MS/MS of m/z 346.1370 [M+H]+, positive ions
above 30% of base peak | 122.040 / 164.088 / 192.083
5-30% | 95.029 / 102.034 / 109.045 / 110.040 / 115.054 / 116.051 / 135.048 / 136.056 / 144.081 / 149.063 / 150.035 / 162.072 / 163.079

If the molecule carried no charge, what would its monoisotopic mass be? 345.1289
What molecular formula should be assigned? C18H17F2N3O2
Proposed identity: N-(4-carbamoyl-3-fluorophenyl)-3-fluoro-4-(pyrrolidin-1-yl)benzamide
Identify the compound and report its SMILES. NC(=O)c1ccc(NC(=O)c2ccc(N3CCCC3)c(F)c2)cc1F
Which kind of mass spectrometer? Bruker timsTOF Pro 2
Which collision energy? 60 eV
CCS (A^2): 185.3
